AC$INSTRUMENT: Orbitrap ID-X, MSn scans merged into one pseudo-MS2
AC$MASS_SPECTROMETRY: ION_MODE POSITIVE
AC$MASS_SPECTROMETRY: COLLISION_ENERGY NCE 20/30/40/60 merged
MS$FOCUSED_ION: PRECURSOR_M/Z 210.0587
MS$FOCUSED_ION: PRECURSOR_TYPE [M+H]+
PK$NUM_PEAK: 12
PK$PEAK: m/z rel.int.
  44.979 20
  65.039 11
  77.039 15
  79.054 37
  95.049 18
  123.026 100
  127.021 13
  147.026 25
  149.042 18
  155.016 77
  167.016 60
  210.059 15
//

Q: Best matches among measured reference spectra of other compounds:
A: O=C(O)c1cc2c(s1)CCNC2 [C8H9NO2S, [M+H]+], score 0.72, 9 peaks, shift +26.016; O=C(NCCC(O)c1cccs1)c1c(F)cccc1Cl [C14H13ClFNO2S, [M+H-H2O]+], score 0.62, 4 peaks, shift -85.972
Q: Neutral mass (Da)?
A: 209.0510
Q: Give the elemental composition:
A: C10H11NO2S
Q: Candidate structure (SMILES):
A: O=C(O)c1cc2c(s1)CN(C1CC1)C2
